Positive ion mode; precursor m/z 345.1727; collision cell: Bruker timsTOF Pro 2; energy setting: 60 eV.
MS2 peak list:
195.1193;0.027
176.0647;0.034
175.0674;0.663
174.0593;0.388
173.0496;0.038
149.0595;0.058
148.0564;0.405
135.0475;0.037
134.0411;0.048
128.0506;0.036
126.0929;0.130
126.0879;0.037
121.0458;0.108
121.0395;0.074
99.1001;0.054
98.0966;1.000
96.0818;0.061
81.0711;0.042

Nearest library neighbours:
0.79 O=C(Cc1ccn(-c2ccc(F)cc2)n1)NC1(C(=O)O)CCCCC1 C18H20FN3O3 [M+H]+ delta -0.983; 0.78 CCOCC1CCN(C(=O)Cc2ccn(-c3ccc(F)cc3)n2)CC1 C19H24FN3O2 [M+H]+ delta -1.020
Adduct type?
[M+H]+
Formula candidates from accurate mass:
C18H21FN4O2 (+1.7 ppm), C15H25ClF4N2 (+3.4 ppm), C14H30Cl2N2O3 (+6.0 ppm), C9H25ClN8O4 (-9.6 ppm); 54 CHNOPSFCl formulas within 10 ppm
Which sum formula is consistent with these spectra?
C18H21FN4O2
Inferred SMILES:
O=C(CN1CCCCCC1=O)NC(c1ccc(F)cc1)c1ncc[nH]1
